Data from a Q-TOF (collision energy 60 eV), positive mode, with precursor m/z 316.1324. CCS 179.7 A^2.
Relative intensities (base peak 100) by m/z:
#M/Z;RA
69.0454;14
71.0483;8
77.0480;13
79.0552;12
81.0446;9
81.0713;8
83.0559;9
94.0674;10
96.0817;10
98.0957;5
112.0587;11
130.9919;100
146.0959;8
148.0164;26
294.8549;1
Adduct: [M+H]+
Candidate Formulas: C11H23F2N3OS2 (+0.2 ppm), C13H21N3O4S (-0.5 ppm), C11H18FN7OS (-8.4 ppm), C11H24ClFN3O2P (-8.7 ppm), C16H23ClFNS (+8.7 ppm); 46 CHNOPSFCl formulas within 10 ppm
Formula: C13H21N3O4S
Smiles: O=S(=O)(NC1CCC(O)CC1)c1cnn(C2CCOC2)c1
